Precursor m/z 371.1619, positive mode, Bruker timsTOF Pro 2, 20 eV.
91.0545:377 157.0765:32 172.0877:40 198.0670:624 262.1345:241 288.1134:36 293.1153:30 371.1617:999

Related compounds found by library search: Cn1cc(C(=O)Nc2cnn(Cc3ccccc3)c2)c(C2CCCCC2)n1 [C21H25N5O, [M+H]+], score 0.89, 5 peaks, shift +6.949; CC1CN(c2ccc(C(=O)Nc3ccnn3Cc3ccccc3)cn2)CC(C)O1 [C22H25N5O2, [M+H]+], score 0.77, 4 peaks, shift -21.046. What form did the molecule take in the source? [M+H]+. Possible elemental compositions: C21H18N6O (+1.1 ppm), C14H24F2N2O7 (-1.4 ppm), C13H22N8O3S (+2.9 ppm), C23H24F2S (-5.6 ppm); 87 CHNOPSFCl formulas within 10 ppm. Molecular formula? C21H18N6O. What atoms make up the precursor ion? C21H19N6O+. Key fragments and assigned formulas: 198.0670 C11H8N3O+, 172.0877 C10H10N3+, 157.0765 C10H9N2+, 91.0545 C7H7+. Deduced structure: c1(Cn2cc(NC(=O)c3ccc(Nc4ncccn4)cc3)cn2)ccccc1.
